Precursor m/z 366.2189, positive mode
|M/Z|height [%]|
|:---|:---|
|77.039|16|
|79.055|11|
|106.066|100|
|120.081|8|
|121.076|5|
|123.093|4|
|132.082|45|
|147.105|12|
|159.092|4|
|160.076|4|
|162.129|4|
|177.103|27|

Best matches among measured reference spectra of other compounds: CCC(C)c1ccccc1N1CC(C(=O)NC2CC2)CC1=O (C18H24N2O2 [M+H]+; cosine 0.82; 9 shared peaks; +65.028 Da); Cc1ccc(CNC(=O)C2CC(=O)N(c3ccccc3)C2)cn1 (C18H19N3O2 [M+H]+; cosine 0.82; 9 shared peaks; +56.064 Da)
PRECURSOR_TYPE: [M+H]+
So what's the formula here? C22H27N3O2
Are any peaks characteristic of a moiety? 77.039 = phenyl
Enter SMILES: c1ccc(C(C)CC)c(N2CC(C(=O)NCc3ccc(C)nc3)CC2=O)c1
Which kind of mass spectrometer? Bruker timsTOF Pro 2
Collision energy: 60 eV
Collision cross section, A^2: 182.0
